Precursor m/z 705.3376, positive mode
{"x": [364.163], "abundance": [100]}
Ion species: [2M+Na]+. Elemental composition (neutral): C19H23N3O3. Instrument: Bruker timsTOF Pro 2. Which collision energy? 40 eV. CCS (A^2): 254.4.
